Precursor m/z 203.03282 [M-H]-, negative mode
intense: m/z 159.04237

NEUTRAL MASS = 204.0398
FORMULA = C9H7F3O2
NEUTRAL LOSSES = CO2 (carbon dioxide) to 159.04237
RDBE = 5
SMILES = FC(F)(F)c1cccc(CC(=O)O)c1
INSTRUMENT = Orbitrap ID-X
COLLISION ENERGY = 20% (normalized)
